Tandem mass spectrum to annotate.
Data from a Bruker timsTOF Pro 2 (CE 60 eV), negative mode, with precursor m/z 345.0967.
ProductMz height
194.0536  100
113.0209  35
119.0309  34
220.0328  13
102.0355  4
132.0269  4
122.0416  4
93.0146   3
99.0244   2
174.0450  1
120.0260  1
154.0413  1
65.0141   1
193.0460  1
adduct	[M-H]-
neutral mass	346.1041
precursor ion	C17H12F3N4O-
fragments	220.0328 C10H4F2N3O-; 194.0536 C9H6F2N3-; 122.0416 C7H5FN-; 113.0209 C6H3F2-; 102.0355 C7H4N-
formula	C17H13F3N4O
rdbe	12
groups	amide, benzene ring, pyridine, pyrazole, aryl fluoride
name	N-[3-(2,3-difluorophenyl)-1H-pyrazol-5-yl]-3-(5-fluoropyridin-3-yl)propanamide
smiles	O=C(CCc1cncc(F)c1)Nc1cc(-c2cccc(F)c2F)n[nH]1
